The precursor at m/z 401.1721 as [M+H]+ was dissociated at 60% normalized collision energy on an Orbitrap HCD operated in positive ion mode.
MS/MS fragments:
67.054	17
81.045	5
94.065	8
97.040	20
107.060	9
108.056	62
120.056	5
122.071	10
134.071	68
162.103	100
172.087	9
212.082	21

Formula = C22H20N6O2
Smiles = c1cncc(Oc2ccc(-c3noc(C4CCCN(c5cnccn5)C4)n3)cc2)c1
